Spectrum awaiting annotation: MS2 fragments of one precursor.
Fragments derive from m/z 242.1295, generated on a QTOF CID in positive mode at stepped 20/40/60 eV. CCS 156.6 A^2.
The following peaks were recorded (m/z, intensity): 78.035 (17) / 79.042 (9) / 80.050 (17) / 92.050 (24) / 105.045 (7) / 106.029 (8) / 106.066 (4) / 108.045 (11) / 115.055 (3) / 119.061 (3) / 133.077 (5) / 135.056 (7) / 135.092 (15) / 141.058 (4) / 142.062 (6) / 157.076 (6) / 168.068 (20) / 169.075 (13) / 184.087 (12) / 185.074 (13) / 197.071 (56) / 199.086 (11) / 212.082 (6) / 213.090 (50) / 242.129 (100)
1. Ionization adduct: [M+H]+
2. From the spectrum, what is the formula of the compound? C14H15N3O
3. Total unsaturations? 9
4. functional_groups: amide, pyridine
5. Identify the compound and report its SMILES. CCN(C(=O)c1cccnc1)c1ncccc1C
